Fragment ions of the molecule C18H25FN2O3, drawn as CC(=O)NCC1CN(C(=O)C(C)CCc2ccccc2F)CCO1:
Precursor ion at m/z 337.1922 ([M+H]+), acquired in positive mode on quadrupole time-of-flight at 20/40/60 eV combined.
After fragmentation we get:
109.0458=100; 159.1141=65; 337.1929=27; 100.0765=19; 151.0930=11; 141.1034=5
